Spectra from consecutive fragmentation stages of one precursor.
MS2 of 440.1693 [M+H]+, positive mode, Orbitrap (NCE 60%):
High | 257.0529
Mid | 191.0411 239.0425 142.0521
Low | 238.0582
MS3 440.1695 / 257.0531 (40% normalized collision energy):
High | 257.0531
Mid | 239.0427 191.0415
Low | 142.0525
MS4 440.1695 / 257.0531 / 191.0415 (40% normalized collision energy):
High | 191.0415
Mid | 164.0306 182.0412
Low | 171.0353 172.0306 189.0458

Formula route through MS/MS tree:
C23H21F3N5O+, minus C9H14FN3 gives C14H7F2N2O+, minus C4H2O gives C10H5F2N2+
Q: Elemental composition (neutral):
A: C23H20F3N5O
Q: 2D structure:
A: N#Cc1ccc(N2CCCN(C(=O)c3ccn(-c4cccc(C(F)(F)F)c4)n3)CC2)cc1
